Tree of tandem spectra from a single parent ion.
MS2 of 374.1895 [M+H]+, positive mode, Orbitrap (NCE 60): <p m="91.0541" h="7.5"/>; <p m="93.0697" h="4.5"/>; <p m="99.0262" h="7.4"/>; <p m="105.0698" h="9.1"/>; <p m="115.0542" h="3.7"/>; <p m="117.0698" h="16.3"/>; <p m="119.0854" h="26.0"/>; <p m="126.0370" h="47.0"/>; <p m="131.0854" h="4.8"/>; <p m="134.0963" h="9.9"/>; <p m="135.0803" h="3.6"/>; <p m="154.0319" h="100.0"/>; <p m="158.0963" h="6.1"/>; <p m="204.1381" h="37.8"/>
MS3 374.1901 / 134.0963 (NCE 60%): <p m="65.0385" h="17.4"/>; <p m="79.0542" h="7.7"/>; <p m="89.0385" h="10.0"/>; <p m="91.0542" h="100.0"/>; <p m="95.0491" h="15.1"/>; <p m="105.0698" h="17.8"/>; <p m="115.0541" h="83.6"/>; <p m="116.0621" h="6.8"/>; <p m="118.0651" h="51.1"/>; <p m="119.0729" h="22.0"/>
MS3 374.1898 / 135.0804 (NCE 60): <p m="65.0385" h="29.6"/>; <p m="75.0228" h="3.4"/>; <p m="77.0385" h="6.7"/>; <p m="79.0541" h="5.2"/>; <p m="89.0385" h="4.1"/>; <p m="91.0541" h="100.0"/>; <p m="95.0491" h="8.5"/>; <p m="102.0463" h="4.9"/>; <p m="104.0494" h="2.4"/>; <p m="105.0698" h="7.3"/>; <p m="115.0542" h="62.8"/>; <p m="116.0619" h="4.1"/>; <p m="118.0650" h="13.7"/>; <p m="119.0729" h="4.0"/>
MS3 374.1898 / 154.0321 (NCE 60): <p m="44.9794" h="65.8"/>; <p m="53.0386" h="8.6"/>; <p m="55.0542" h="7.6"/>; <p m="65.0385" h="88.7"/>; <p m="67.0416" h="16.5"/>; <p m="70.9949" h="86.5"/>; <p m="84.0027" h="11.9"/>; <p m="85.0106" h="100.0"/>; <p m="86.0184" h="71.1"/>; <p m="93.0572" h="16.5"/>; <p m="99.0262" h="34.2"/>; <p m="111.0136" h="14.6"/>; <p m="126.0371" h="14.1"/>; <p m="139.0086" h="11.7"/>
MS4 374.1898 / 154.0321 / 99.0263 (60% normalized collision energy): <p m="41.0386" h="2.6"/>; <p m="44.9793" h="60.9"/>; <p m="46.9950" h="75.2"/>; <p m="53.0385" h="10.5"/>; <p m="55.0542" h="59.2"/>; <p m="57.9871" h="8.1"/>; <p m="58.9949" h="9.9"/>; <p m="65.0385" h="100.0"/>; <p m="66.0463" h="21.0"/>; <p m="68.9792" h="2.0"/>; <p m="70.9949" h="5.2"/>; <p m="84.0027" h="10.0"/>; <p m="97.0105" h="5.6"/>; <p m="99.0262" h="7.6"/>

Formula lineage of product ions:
C20H28N3O2S+, minus C11H16N2O2S gives C9H12N+
C20H28N3O2S+, minus C13H20N2O gives C7H8NOS+, minus C2HNO gives C5H7S+
1. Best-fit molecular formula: C20H27N3O2S
2. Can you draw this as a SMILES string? CCc1csc(CC(=O)NC(CN2CCOCC2)c2ccc(C)cc2)n1
